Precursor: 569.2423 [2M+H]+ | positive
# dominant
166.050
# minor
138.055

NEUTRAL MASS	284.1172
FORMULA	C13H17FN2O4
FRAGMENTS	166.050 C8H8NO3+; 138.055 C7H8NO2+
SMILES	Cc1cc(O)cc(=O)n1CC(=O)N1CC(F)CC1CO
INSTRUMENT	Bruker timsTOF Pro 2
COLLISION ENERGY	40 eV
CCS	225.7
